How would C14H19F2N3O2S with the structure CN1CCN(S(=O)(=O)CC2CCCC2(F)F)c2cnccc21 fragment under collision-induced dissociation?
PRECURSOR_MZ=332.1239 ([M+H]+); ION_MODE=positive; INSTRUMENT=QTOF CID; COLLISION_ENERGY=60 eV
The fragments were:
148.088 100
134.072 8 C7H8N3+
133.067 4
122.084 6 C7H10N2+
121.076 5 C7H9N2+
119.061 3 C7H7N2+
107.061 5 C6H7N2+
94.056 2
93.058 6
79.042 3
Ion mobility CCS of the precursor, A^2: 168.3
